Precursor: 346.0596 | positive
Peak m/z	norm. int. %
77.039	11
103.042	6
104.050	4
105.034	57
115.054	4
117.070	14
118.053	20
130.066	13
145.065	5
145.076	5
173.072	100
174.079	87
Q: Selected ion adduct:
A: [M+H]+
Q: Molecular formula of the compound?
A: C16H12ClN3O4
Q: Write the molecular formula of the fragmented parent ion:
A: C16H13ClN3O4+
Q: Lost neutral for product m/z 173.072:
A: C6H4ClNO3
Q: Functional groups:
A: nitro, benzene ring, aryl chloride
Q: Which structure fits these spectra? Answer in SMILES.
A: c1ccccc1-c1nnc(C(C)Oc2ccc([N+](=O)[O-])cc2Cl)o1
Q: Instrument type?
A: Bruker timsTOF Pro 2
Q: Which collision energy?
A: 40 eV
Q: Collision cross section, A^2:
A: 179.9
